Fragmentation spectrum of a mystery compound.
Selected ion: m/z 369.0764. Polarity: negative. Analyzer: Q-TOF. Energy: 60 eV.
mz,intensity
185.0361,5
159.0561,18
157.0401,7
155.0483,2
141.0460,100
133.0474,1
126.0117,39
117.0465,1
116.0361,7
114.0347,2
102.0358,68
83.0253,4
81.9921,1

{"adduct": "[M-H]-", "neutral_mass": "370.0833", "precursor_ion": "C18H14ClN4O3-", "fragments": "185.0361 C10H5N2O2-, 159.0561 C9H7N2O-, 157.0401 C9H5N2O-, 141.0460 C9H5N2-, 126.0117 C6H5ClN-, 102.0358 C7H4N-, 83.0253 C3H3N2O-", "formula": "C18H15ClN4O3", "rdbe": "13", "groups": "amide, benzene ring, aryl chloride", "smiles": "Cc1nnc(-c2ccc(C(=O)NCC(=O)Nc3ccc(Cl)cc3)cc2)o1"}
